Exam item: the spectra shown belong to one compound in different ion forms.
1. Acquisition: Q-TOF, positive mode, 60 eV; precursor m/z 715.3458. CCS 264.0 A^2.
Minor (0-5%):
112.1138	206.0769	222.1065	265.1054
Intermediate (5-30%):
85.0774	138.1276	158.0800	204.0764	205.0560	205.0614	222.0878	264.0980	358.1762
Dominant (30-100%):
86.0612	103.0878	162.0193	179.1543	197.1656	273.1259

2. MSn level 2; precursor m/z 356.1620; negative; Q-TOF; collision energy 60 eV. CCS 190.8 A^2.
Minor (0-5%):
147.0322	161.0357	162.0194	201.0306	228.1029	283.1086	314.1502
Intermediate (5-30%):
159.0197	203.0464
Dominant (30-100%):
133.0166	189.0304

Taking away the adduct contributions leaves 357.1693 from 715.3458 as [2M+H]+; 357.1693 from 356.1620 as [M-H]-.
Formula	C19H23N3O4
Fragments	from the [2M+H]+ precursor, 264.0980 C12H14N3O4+; 197.1656 C11H21N2O+; 179.1543 C11H19N2+; 162.0193 C8H4NO3+; 86.0612 C4H8NO+
Smiles	CC(=O)N1CCN(C(=O)c2ccc3oc(=O)[nH]c3c2)CC12CCCCC2
